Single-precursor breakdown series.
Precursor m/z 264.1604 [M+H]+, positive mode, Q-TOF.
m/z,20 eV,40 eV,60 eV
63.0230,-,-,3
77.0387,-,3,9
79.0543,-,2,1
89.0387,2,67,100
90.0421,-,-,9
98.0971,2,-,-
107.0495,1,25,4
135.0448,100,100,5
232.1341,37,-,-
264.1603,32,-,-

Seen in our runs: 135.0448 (C8H7O2+) tops the low-energy scan, 89.0387 (C7H5+) tops the high-energy scan.
fragments	232.1341 C14H18NO2+, 135.0448 C8H7O2+, 107.0495 C7H7O+, 89.0387 C7H5+
formula	C15H21NO3
smiles	COC1CCCN(C(=O)c2cccc(CO)c2)CC1
